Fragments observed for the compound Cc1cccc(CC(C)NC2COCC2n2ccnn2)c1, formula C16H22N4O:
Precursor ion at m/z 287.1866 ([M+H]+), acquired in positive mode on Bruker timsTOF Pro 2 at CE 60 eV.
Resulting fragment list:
- 105.0708=100 "C8H9+"
- 77.0399=26 "C6H5+"
- 103.0550=22 "C8H7+"
- 79.0557=22 "C6H7+"
- 94.0532=4 "C5H6N2+"
- 91.0552=4 "C7H7+"
- 95.0611=3
- 69.0460=2
